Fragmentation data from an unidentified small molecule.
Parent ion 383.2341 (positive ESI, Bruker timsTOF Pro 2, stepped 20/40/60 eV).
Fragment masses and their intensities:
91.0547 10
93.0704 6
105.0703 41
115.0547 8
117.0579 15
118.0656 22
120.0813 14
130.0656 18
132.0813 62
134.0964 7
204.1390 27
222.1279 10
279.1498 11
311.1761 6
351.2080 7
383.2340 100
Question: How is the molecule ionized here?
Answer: [M+H]+
Question: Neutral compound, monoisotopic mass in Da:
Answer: 382.2256
Question: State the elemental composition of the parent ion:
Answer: C23H31N2O3+
Question: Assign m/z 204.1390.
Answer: C13H18NO+
Question: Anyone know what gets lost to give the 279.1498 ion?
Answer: C5H12O2
Question: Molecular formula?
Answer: C23H30N2O3
Question: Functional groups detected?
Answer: amide; methoxy; tertiary amine; benzene ring; morpholine
Question: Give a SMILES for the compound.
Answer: c1(C2CN(CC(=O)NCc3ccccc3COC)C(C)(C)CO2)ccccc1
